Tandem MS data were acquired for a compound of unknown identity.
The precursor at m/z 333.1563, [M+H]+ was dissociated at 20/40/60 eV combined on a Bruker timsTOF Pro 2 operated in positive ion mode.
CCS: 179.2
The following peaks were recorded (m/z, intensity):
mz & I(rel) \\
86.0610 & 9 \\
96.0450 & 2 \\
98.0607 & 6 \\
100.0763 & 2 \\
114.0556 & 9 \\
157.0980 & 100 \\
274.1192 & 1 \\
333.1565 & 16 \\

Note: [M+H]+ assumed; M = 333.1563 - 1.0073 = 332.1490 Da.
10 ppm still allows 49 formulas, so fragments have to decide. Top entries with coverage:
C16H20N4O4 +1.7 ppm, 100%
C13H21FN4O5 -1.7 ppm, 100%
C14H25N2O5P -3.3 ppm, 100%
C15H25ClN2O4 -3.8 ppm, 100%
C11H21ClN8O2 +4.3 ppm, 100%
Tied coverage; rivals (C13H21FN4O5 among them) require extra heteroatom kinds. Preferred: C16H20N4O4, +1.7 ppm, RDBE 9.
Consistent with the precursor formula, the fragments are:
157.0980 C7H13N2O2+, loss of C9H8N2O2
114.0556 C5H8NO2+, loss of C11H13N3O2
98.0607 C5H8NO+, loss of C11H13N3O3
86.0610 C4H8NO+, loss of C12H13N3O3
Explained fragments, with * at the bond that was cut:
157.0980 *CN1CCOC(C(=O)NC)C1
98.0607 *CN1CCOC(*)C1
Final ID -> CNC(=O)C1CN(Cc2nnc(-c3ccccc3OC)o2)CCO1 | C16H20N4O4
